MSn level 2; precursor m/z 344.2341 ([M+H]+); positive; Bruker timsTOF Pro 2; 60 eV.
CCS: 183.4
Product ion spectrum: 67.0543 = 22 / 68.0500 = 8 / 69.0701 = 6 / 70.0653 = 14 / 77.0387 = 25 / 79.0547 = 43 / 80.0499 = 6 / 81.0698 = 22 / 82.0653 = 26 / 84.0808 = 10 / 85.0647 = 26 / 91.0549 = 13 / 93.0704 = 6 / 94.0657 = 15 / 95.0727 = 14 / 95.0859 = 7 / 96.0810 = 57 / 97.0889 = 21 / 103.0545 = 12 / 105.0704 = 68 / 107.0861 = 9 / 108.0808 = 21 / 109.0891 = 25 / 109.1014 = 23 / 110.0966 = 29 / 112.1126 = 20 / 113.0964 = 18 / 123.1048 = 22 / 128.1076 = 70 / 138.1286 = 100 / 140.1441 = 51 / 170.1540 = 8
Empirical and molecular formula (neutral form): C20H29N3O2. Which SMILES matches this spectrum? CCCC1(COC)CCCN1Cc1nc(Cc2ccccc2C)no1.
